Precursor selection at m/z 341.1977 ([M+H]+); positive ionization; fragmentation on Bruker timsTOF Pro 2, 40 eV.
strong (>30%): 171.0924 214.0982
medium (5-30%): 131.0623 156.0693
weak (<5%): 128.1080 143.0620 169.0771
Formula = C19H24N4O2
Smiles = O=C(NCc1nc2ccccc2n1C1CC1)N1CCC2(CCOC2)C1
Name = N-[(1-cyclopropyl-1H-1,3-benzodiazol-2-yl)methyl]-2-oxa-7-azaspiro[4.4]nonane-7-carboxamide
